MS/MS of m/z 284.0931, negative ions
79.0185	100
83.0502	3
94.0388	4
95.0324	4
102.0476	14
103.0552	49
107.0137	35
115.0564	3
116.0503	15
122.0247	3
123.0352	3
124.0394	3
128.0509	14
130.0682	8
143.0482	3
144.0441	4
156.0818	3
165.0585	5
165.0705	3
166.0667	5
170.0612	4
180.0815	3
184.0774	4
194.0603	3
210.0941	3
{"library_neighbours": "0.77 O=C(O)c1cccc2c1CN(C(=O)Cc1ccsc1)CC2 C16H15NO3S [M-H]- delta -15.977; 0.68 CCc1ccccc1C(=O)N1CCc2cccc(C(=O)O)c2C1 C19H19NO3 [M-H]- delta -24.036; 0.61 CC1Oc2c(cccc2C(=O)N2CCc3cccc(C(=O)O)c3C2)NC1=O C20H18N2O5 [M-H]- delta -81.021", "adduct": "[M-H]-", "neutral_mass": "285.1001", "candidate_formulas": "C8H17ClFN5O3 (-0.1 ppm), C16H15NO4 (+0.9 ppm), C9H12FN7O3 (+6.4 ppm), C10H17F2NO6 (-7.1 ppm), C10H20ClNO6 (+8.6 ppm); 31 CHNOPSFCl formulas within 10 ppm", "formula": "C16H15NO4", "groups": "carboxylic acid, amide, benzene ring, furan", "smiles": "O=C(O)c1cccc2c1CN(C(=O)Cc1ccoc1)CC2", "instrument": "Bruker timsTOF Pro 2", "collision_energy": "60 eV", "ccs": "166.0"}
